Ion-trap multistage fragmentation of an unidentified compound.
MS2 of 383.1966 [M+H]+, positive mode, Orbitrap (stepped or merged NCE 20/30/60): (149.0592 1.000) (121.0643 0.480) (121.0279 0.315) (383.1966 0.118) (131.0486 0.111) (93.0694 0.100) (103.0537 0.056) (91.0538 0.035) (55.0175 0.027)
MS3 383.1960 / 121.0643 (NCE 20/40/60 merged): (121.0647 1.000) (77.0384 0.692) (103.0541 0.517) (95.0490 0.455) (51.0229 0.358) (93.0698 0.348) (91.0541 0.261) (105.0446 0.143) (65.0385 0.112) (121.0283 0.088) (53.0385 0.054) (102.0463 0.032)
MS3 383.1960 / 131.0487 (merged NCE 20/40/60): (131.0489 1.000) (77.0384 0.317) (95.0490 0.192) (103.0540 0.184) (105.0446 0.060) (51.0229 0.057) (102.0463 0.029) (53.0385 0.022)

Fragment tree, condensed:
C22H27N2O4+, minus C14H18N2O3 gives C8H9O+
C22H27N2O4+, minus C13H20N2O3 gives C9H7O+
{"formula": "C22H26N2O4", "smiles": "CCOc1ccc(N2CC(CNC(=O)c3ccccc3OCC)CC2=O)cc1"}
